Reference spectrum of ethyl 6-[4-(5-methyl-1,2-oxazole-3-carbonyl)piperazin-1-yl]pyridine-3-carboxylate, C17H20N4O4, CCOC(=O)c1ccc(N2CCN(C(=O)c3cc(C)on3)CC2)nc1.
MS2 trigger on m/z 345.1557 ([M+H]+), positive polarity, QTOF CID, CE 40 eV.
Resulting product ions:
INTENSE (over 30%): 110.024 [C5H4NO2+], 153.066 [C7H9N2O2+], 165.066 [C8H9N2O2+], 191.082 [C10H11N2O2+], 234.088 [C11H12N3O3+], 299.114 [C15H15N4O3+] | MODERATE (5 to 30%): 109.040 [C5H5N2O+], 192.079 [C9H10N3O2+]
